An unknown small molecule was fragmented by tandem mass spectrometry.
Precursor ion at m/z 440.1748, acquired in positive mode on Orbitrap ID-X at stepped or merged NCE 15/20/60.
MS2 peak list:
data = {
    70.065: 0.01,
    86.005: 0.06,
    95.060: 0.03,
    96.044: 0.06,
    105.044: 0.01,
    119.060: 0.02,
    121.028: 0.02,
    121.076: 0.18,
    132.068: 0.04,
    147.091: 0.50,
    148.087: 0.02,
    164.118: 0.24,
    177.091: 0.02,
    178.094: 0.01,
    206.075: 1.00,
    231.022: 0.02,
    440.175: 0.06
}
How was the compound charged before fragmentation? [M+H]+
Empirical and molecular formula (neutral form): C22H25N5O3S
Structure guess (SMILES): CCOC(=O)c1[nH]c2ccc(OC)cc2c1NC(=S)N1CCN(c2ccccn2)CC1
Identify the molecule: ETHYL 5-METHOXY-3-{[4-(PYRIDIN-2-YL)PIPERAZINE-1-CARBOTHIOYL]AMINO}-1H-INDOLE-2-CARBOXYLATE
